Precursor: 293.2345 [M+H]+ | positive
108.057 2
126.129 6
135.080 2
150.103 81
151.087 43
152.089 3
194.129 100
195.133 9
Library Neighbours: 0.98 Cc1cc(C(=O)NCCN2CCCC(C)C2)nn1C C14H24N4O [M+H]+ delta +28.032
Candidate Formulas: C13H29FN4O2 (-0.8 ppm), C16H28N4O (+3.1 ppm), C15H33ClN2O (-3.1 ppm), C9H25FN10 (+8.4 ppm); 7 CHNOPSFCl formulas within 10 ppm
Formula: C16H28N4O
Smiles: CC(C)c1cc(C(=O)NCCN2CCCCC2C)nn1C
Instrument: Bruker timsTOF Pro 2
Collision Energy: 40 eV
Ccs: 176.8
